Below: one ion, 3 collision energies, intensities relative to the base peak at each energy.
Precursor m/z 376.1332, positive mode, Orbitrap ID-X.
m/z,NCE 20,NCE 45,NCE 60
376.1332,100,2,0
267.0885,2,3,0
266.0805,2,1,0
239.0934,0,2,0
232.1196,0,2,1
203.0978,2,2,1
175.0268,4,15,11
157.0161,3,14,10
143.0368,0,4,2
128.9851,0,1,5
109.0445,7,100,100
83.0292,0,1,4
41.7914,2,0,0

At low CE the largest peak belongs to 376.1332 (C18H20ClFN5O+); by high CE, 109.0445 (C7H6F+) is largest.
{"adduct": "[M+H]+", "formula": "C18H19ClFN5O", "smiles": "CCn1cc(Cl)c(C(=O)Nc2c(C)nn(Cc3cccc(F)c3)c2C)n1"}
